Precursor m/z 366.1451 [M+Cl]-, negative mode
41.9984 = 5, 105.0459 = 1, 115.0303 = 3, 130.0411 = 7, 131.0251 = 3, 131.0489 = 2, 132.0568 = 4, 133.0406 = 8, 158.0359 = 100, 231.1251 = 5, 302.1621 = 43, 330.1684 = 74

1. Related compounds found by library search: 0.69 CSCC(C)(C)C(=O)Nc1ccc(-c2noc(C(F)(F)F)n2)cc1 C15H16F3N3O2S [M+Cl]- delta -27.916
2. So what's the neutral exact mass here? 331.1757
3. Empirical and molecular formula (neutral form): C15H21N7O2
4. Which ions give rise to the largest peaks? 330.1684 C15H20N7O2-; 133.0406 C7H5N2O-; 130.0411 C7H4N3-
5. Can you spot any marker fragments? 41.9984 = cyanate
6. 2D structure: n1(-c2ccc(NC(=O)N3CCN(CC(C)O)CC3)cc2)cnnn1
7. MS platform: Orbitrap ID-X, MSn scans merged into one pseudo-MS2
8. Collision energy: stepped or merged NCE 15/20/40/60
